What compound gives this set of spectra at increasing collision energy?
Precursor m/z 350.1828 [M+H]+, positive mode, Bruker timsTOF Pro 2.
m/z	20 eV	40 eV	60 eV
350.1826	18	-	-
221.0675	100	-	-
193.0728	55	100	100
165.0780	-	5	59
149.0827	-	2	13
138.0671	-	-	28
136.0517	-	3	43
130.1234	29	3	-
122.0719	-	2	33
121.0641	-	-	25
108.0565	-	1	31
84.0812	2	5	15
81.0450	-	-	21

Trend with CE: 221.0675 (C9H9N4O3+) dominant early, 193.0728 (C8H9N4O2+) dominant late.
Assigned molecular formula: C16H23N5O4. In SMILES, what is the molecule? CCOC1CCCN(C(=O)Cn2c(=O)c3c(ncn3C)n(C)c2=O)C1.
